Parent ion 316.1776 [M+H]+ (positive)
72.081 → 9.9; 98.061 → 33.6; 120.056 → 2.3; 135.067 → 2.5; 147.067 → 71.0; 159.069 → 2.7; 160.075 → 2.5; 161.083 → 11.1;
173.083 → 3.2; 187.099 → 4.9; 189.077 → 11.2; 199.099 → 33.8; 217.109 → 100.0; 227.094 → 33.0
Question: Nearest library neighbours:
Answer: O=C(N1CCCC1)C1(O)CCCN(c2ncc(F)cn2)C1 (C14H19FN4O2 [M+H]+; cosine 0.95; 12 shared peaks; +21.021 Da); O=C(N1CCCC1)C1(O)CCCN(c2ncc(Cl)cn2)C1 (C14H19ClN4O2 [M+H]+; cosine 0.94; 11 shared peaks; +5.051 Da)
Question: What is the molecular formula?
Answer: C16H21N5O2
Question: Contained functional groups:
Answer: amide, alcohol, nitrile, piperidine, pyrrolidine, pyrimidine
Question: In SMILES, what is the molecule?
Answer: Cc1cc(C#N)nc(N2CCCC(O)(C(=O)N3CCCC3)C2)n1
Question: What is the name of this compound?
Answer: 2-[3-hydroxy-3-(pyrrolidine-1-carbonyl)piperidin-1-yl]-6-methylpyrimidine-4-carbonitrile
Question: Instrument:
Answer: Bruker timsTOF Pro 2
Question: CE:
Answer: 40 eV
Question: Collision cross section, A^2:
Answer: 174.2
